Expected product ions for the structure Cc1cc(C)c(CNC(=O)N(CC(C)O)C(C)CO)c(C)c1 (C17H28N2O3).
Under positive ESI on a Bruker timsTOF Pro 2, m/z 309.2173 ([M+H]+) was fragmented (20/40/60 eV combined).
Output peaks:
91.0550 [43], 98.0971 [85], 105.0705 [80], 115.0548 [21], 116.1076 [207]
117.0705 [34], 118.0779 [24], 133.1017 [682], 134.1181 [999], 142.0867 [25]
160.0973 [87]
CCS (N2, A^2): 178.1
